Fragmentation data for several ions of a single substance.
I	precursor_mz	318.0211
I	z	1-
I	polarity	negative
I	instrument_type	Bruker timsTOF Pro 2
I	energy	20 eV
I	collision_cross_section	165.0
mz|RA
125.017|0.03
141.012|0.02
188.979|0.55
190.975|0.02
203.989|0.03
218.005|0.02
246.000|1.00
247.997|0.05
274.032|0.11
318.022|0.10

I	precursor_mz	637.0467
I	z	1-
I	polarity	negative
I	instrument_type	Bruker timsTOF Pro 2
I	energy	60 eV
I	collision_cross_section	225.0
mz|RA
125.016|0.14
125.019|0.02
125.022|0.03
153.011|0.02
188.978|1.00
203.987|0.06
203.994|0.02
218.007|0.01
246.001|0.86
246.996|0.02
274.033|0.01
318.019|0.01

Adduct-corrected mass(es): 319.0284 from 318.0211 as [M-H]-, 319.0270 from 637.0467 as [2M-H]-.
- Formula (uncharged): C12H14ClNO5S
- Label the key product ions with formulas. from the [M-H]- precursor, 274.032 C11H13ClNO3S-, 246.000 C9H9ClNO3S-, 203.989 C7H7ClNO2S-, 188.979 C7H6ClO2S-
- Candidate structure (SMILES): Cc1c(Cl)cc(S(=O)(=O)N2CCC2CO)cc1C(=O)O
- Compound: 3-chloro-5-{[2-(hydroxymethyl)azetidin-1-yl]sulfonyl}-2-methylbenzoic acid
